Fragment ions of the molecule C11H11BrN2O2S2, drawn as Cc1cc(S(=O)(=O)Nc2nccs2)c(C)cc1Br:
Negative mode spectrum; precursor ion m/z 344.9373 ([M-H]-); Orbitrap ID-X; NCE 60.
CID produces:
78.919 (rel. 100) 97.994 (rel. 8) 182.982 (rel. 18) 246.944 (rel. 13)
